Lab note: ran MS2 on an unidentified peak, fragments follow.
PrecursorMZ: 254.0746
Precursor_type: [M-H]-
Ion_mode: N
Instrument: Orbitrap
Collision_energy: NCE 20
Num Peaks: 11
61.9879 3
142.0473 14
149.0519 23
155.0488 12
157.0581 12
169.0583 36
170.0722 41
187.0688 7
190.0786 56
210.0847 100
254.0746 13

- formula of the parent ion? C11H10F2N3O2-
- Annotated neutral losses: CO2 (carbon dioxide) to 210.0847
- State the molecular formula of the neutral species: C11H11F2N3O2
- Ring/double-bond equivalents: 7
- Putative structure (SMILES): C(=O)(O)Cn1nc(C)c2c(C(F)F)cc(C)nc21
